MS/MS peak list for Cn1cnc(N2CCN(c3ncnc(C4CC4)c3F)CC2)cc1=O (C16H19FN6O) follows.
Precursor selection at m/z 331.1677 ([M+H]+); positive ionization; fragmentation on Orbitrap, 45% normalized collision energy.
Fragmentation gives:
strong (>30%): 180.0933 [C9H11FN3+]
medium (5-30%): 111.0553 [C5H7N2O+] 137.0710 [C7H9N2O+] 152.0819 [C7H10N3O+] 160.0870 [C9H10N3+] 178.0978 [C9H12N3O+] 206.1092 [C11H13FN3+] 221.1202 [C11H14FN4+] 273.1152 331.1680 [C16H20FN6O+]
weak (<5%): 59.0604 109.0760 153.0824 154.0776 [C7H9FN3+] 187.0980 [C10H11N4+] 223.1358 [C11H16FN4+] 245.1201 290.1418
